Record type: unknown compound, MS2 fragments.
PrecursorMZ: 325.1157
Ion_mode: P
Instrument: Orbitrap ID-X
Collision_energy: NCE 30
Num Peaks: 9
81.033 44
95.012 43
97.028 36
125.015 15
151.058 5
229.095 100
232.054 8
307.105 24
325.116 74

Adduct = [M+H]+
Formula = C16H15F3N2O2
Smiles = O=C(Nc1cc(C(F)(F)F)ccc1N1CCCC1)c1ccco1
